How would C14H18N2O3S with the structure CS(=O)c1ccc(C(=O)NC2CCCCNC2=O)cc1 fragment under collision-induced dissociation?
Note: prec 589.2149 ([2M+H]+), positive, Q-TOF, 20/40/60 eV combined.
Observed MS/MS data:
strong (>30%): 295.111
medium (5-30%): 166.033 167.014 167.024
CCS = 234.8
